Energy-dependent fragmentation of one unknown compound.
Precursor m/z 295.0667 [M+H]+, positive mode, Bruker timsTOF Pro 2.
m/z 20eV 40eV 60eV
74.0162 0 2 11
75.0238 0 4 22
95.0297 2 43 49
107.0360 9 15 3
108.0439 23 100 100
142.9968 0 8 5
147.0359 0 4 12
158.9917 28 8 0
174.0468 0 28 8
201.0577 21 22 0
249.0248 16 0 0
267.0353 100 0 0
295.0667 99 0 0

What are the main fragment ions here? 267.0353 C10H8FN4O2S+; 249.0248 C10H6FN4OS+; 158.9917 C6H4FO2S+; 95.0297 C6H4F+
Empirical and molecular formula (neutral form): C12H11FN4O2S
Please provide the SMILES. CCn1ncc(C#N)c1NS(=O)(=O)c1ccccc1F
